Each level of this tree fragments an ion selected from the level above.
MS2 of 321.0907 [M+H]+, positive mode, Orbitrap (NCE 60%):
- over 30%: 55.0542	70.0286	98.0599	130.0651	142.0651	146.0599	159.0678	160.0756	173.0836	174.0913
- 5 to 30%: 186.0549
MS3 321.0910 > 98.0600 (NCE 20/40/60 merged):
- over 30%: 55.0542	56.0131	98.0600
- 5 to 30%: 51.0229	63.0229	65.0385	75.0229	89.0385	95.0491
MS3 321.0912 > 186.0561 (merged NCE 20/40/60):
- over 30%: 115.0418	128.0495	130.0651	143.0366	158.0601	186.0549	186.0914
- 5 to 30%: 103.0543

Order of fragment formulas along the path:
C15H17N2O4S+ -(C10H9NO3S)-> C5H8NO+
C15H17N2O4S+ -(C4H9NO2S)-> C11H8NO2+
Give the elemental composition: C15H16N2O4S. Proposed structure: COc1cc(C(=O)N2CCS(=O)(=O)CC2)c2ccccc2n1.
